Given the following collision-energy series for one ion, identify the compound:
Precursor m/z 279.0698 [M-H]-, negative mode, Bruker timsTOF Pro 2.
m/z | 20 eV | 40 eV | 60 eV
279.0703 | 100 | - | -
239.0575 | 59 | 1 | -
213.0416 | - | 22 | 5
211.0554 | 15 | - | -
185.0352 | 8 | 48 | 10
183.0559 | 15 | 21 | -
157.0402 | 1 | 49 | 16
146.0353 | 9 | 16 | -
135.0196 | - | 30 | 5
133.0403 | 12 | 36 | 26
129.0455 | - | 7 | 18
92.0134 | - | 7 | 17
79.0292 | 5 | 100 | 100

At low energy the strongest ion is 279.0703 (C12H9F2N4O2-), but at high energy 79.0292 (C4H3N2-) outgrows it.
Formula	C12H10F2N4O2
Smiles	O=C(Nc1cccc(OCC(F)F)n1)c1ccnnc1
Name	N-[6-(2,2-difluoroethoxy)pyridin-2-yl]pyridazine-4-carboxamide
